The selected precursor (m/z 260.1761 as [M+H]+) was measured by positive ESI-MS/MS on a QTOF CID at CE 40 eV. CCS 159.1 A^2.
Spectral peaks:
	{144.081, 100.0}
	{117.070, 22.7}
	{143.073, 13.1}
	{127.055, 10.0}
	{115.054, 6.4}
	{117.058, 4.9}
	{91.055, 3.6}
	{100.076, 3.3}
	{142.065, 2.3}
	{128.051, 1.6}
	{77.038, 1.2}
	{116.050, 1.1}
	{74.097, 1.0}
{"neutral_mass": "259.1685", "precursor_ion": "C15H22N3O+", "fragments": "144.081 C10H10N+; 143.073 C10H9N+; 127.055 C10H7+; 117.058 C8H7N+; 115.054 C9H7+; 100.076 C5H10NO+; 91.055 C7H7+", "diagnostic_ions": "91.055 = benzyl/tropylium", "formula": "C15H21N3O", "rdbe": "7", "groups": "urea; benzene ring; indole", "smiles": "CC(C)N(C)C(=O)NCCc1ccc2[nH]ccc2c1", "name": "1-[2-(1H-indol-5-yl)ethyl]-3-methyl-3-(propan-2-yl)urea"}
